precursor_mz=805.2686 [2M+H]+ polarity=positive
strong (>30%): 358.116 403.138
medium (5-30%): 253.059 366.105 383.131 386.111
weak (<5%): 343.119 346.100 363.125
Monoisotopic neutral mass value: 402.1304
From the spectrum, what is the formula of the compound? C20H17F3N4O2
List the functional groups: amide; benzene ring; pyrazole; trifluoromethyl
Connectivity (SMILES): Cc1ccccc1-n1ncc(C(=O)Nc2ccc(CC(N)=O)cc2)c1C(F)(F)F
Instrument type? Bruker timsTOF Pro 2
Which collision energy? stepped 20/40/60 eV
Collision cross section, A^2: 290.0
